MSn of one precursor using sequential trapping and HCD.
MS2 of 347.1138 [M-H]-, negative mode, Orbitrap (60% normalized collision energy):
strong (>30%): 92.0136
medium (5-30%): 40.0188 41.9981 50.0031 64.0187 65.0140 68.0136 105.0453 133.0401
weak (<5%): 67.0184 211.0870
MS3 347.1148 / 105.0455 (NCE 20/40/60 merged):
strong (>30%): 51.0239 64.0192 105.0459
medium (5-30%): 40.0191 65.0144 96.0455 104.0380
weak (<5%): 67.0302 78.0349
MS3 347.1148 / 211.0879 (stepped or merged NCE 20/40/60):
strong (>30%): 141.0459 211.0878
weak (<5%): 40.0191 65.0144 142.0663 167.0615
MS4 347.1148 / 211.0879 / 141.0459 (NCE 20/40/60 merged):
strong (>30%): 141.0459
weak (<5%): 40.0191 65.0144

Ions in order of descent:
C19H15N4O3-, minus C13H10N2O3 gives C6H5N2-
1. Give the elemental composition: C19H16N4O3
2. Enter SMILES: Cc1nc(-c2cccc(NC(=O)c3cc(-c4ccco4)[nH]n3)c2)oc1C
